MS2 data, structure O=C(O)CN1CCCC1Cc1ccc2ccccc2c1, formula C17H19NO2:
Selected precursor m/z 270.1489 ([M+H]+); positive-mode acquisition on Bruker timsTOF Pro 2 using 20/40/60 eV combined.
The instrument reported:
Big peaks (>30%) | 128.0712 [C6H10NO2+]; 141.0704 [C11H9+]
Mid-size peaks (5-30%) | 270.1495 [C17H20NO2+]; 115.0549; 165.0705 [C13H9+]; 100.0764 [C5H10NO+]; 152.0628 [C12H8+]; 167.0861 [C13H11+]; 195.1176 [C15H15+]; 82.0660 [C5H8N+]
Small peaks (<5%) | 153.0694 [C12H9+]; 71.0500; 224.1440 [C16H18N+]
